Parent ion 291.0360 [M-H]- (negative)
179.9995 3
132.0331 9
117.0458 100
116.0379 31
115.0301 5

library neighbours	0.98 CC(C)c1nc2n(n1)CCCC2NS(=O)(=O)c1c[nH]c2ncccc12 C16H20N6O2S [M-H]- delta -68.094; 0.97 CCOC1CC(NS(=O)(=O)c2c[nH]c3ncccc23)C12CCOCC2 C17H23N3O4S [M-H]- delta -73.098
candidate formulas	C10H12O10 (+0.8 ppm), C12H9FN4O2S (+0.9 ppm), C9H13ClF4N2S (+3.0 ppm), C6H12Cl2F2N6O (+5.2 ppm); 62 CHNOPSFCl formulas within 10 ppm
formula	C12H9FN4O2S
precursor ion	C12H8FN4O2S-
fragments	117.0458 C7H5N2-, 116.0379 C7H4N2-, 115.0301 C7H3N2-
smiles	O=S(=O)(Nc1ccc(F)cn1)c1c[nH]c2ncccc12
instrument	Bruker timsTOF Pro 2
collision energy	40 eV
ccs	156.9
